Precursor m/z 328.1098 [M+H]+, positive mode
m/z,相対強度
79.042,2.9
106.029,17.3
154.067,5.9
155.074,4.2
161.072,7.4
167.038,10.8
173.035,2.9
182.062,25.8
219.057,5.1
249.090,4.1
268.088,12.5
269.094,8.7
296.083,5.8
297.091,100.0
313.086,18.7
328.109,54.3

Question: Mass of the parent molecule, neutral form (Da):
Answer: 327.1019
Question: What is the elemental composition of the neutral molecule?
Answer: C17H14FN3O3
Question: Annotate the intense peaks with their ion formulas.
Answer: 313.086 C16H12FN3O3+, 297.091 C16H12FN3O2+, 296.083 C16H11FN3O2+, 268.088 C15H11FN3O+, 219.057 C11H8FN2O2+, 182.062 C9H9FNO2+, 167.038 C8H6FNO2+, 154.067 C8H9FNO+
Question: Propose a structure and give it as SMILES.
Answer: COc1cc(F)ccc1N(C)C(=O)c1cc(-c2cccnc2)on1
Question: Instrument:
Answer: Bruker timsTOF Pro 2
Question: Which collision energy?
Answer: 20 eV
Question: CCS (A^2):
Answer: 185.3
